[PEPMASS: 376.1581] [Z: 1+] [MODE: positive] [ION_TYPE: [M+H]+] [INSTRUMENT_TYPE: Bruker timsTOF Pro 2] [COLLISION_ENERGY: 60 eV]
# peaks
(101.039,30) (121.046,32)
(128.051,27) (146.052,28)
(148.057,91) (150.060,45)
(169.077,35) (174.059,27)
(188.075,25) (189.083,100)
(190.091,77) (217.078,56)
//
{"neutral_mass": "375.1495", "fragments": "217.078 C12H10FN2O+, 190.091 C11H11FN2+, 189.083 C11H10FN2+, 188.075 C11H9FN2+, 174.059 C10H7FN2+", "formula": "C21H18FN5O", "rdbe": "15", "smiles": "Cc1cc(C)n(-c2ccc(C(=O)Nc3cnn(-c4ccccc4)c3)cc2F)n1"}
